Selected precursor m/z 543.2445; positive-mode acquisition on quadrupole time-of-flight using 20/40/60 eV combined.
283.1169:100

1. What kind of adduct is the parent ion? [2M+Na]+
2. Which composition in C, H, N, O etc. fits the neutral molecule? C13H16N4O2
3. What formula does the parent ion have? C26H32N8NaO4+
